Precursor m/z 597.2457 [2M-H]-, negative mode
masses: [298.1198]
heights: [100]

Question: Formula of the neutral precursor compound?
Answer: C16H17N3O3
Question: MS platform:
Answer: Bruker timsTOF Pro 2
Question: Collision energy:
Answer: 20 eV
Question: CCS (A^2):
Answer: 250.1
